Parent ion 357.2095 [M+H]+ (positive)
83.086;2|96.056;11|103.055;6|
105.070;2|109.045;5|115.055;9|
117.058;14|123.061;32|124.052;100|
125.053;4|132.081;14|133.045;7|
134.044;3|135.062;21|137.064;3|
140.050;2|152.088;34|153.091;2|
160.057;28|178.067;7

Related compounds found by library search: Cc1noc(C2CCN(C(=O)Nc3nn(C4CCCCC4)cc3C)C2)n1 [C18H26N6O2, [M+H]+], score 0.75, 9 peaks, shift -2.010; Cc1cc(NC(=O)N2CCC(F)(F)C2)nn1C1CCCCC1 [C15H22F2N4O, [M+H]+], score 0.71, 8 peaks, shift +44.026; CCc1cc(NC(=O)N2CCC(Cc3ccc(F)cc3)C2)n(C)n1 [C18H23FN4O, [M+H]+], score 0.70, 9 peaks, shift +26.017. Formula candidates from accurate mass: C14H33ClN4O2S (+2.7 ppm), C20H25FN4O (+2.8 ppm), C20H33FS2 (+4.1 ppm), C12H29FN6O3S (+4.6 ppm), C23H24N4 (+6.0 ppm); 43 CHNOPSFCl formulas within 10 ppm. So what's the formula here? C20H25FN4O. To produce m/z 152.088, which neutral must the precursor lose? C11H15N3O. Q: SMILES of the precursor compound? Cc1cc(NC(=O)N2CCc3ccc(F)cc3C2)nn1C1CCCCC1. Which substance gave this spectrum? N-(1-cyclohexyl-5-methyl-1H-pyrazol-3-yl)-7-fluoro-1,2,3,4-tetrahydroisoquinoline-2-carboxamide. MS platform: Bruker timsTOF Pro 2. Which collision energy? 60 eV. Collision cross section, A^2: 194.6.
